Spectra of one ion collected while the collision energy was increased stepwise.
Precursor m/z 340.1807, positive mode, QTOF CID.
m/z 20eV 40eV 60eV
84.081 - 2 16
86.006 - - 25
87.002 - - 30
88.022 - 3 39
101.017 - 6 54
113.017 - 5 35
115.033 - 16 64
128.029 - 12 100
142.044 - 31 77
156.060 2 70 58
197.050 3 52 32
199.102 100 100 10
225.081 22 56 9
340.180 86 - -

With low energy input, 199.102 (C8H15N4S+) is the prominent product ion; with high energy input, 128.029 (C4H6N3S+) is.
Ion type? [M+H]+. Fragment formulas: 225.081 C9H13N4OS+, 199.102 C8H15N4S+, 197.050 C7H9N4OS+, 156.060 C6H10N3S+, 142.044 C5H8N3S+, 128.029 C4H6N3S+, 113.017 C4H5N2S+, 101.017 C3H5N2S+. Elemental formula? C15H25N5O2S. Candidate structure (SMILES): CCOC1CC(NC(=O)N2CCCN(c3nc(C)ns3)CC2)C1.
